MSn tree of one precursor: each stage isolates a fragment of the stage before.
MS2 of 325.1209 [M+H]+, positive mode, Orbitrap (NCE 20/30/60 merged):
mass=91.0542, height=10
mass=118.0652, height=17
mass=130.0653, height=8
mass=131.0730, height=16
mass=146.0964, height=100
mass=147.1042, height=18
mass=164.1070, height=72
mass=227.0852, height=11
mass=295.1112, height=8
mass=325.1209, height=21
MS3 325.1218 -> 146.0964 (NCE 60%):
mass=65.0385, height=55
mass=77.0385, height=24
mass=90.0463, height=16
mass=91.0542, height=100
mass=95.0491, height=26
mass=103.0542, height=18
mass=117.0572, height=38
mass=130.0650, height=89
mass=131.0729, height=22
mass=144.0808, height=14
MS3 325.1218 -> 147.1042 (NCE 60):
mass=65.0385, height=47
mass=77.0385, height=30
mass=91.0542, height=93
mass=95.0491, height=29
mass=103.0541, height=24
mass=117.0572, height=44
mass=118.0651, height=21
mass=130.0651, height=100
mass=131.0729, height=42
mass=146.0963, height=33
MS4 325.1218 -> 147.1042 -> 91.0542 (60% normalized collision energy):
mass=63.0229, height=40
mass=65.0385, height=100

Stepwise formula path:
C15H21N2O4S+ -(C5H9NO4S)-> C10H12N+
C15H21N2O4S+ -(C5H8NO4S)-> C10H13N+ -(C3H6N)-> C7H7+
1. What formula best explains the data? C15H20N2O4S
2. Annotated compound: 3-methyl-N-[(1-methyl-1,2,3,4-tetrahydroquinolin-7-yl)sulfonyl]oxetane-3-carboxamide
3. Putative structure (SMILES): CN1CCCc2ccc(S(=O)(=O)NC(=O)C3(C)COC3)cc21
